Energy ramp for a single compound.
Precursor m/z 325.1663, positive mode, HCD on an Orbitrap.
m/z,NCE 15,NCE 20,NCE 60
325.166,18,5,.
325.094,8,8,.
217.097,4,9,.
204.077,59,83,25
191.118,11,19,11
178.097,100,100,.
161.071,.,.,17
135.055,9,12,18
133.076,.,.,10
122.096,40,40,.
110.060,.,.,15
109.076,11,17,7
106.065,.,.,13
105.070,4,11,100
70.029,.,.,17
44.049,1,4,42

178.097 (C9H12N3O+) is most intense at low collision energy but is overtaken by 105.070 (C8H9+) at high collision energy.
What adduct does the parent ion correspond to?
[M+H]+
Assigned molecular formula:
C18H20N4O2
SMILES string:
O=C(NCCc1ccccc1)NCCn1cc(-c2ccco2)cn1
